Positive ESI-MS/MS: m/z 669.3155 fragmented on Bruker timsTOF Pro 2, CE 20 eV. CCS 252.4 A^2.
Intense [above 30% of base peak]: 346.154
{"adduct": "[2M+Na]+", "neutral_mass": "323.1634", "formula": "C19H21N3O2"}
